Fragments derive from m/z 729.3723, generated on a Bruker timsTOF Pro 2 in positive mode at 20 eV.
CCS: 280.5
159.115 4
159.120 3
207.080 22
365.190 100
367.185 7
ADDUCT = [2M+H]+
FORMULA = C19H28N2O3S
FRAGMENTS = 159.115 C12H15+
SMILES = CC1(C)CCC(NC(=O)C2CCN(S(C)(=O)=O)CC2)c2ccccc21
NAME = N-(4,4-dimethyl-1,2,3,4-tetrahydronaphthalen-1-yl)-1-methanesulfonylpiperidine-4-carboxamide
